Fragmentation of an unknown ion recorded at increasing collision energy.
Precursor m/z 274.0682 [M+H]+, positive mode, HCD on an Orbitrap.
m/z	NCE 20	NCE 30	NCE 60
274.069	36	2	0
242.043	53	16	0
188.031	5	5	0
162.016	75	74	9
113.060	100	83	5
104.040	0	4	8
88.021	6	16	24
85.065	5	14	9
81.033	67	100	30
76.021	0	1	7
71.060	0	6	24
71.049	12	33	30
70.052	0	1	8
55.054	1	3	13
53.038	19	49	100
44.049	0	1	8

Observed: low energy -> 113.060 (C6H9O2+) base peak; high energy -> 53.038 (C4H5+) base peak.
1. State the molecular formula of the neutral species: C10H15N3O2S2
2. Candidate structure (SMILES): COC(=O)C(Sc1nnc(N(C)C)s1)C1CC1
